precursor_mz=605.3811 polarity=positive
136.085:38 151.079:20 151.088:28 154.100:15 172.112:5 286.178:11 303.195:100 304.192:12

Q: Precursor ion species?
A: [2M+H]+
Q: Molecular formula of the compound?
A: C15H22N6O
Q: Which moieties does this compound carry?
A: amide; pyrazole
Q: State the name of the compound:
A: N-{3-methyl-5H,6H,7H,8H-[1,2,4]triazolo[4,3-a]pyridin-6-yl}-3-(2-methylpropyl)-1H-pyrazole-5-carboxamide
Q: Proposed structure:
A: Cc1nnc2n1CC(NC(=O)c1cc(CC(C)C)n[nH]1)CC2
Q: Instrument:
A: Bruker timsTOF Pro 2
Q: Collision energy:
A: 60 eV
Q: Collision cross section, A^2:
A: 259.1
